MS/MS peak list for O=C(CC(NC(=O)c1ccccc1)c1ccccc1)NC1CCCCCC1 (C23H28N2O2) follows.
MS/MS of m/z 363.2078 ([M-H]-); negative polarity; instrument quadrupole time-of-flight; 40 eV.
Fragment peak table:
103.056  16, 110.099  4
119.050  2, 120.046  79
131.050  3, 136.112  6
154.124  100, 242.156  38
Ion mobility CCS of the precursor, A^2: 194.3
